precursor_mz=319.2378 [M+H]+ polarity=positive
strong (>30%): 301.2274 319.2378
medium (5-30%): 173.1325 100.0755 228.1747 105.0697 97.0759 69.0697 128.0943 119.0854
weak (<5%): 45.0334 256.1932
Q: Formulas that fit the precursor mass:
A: C19H30N2O2 (-0.6 ppm), C12H27FN8O (+4.2 ppm), C16H31FN2O3 (-4.2 ppm); 5 CHNOPSFCl formulas within 5 ppm
Q: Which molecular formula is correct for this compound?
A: C19H30N2O2
Q: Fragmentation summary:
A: 301.2274 C19H29N2O+, 228.1747 C16H22N+, 173.1325 C13H17+, 105.0697 C8H9+, 100.0755 C5H10NO+
Q: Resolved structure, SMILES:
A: OCCN1CCN(CC(O)c2ccc(C3CCCC3)cc2)CC1
Q: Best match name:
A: 1-(4-cyclopentylphenyl)-2-[4-(2-hydroxyethyl)-1-piperazinyl]ethanol
Q: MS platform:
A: Orbitrap ID-X, MSn scans merged into one pseudo-MS2
Q: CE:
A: merged NCE 20/30/40/60
